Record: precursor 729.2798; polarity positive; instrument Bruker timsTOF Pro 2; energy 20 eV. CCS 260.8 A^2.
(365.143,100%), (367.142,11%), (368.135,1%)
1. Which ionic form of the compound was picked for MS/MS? [2M+H]+
2. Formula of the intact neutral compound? C20H20N4OS
3. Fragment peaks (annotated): 365.143 C20H21N4OS+
